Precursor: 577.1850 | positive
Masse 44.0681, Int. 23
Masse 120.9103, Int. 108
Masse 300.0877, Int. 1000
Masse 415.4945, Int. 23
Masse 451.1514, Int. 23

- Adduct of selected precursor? [2M+Na]+
- Monoisotopic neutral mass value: 277.0984
- Which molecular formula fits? C11H19NO5S
- Note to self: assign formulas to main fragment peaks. 300.0877 C11H19NNaO5S+
- MS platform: Bruker timsTOF Pro 2
- Energy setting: 60 eV
- Collision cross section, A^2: 220.5
